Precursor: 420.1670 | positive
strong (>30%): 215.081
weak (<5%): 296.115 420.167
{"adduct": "[M+H]+", "candidate_formulas": "C22H21N5O4 (+0.9 ppm), C20H23F2N5OS (+1.4 ppm), C18H28F2N3O2PS (-2.5 ppm), C16H23F2N5O6 (-4.6 ppm); 70 CHNOPSFCl formulas within 5 ppm", "formula": "C22H21N5O4", "fragments": "215.081 C12H11N2O2+", "smiles": "o1nc(-c2ccc(C(=O)NCc3noc(COc4ccccc4)n3)cc2)nc1C(C)C", "name": "N-{[5-(PHENOXYMETHYL)-1,2,4-OXADIAZOL-3-YL]METHYL}-4-[5-(PROPAN-2-YL)-1,2,4-OXADIAZOL-3-YL]BENZAMIDE", "instrument": "Orbitrap ID-X", "collision_energy": "NCE 20%"}
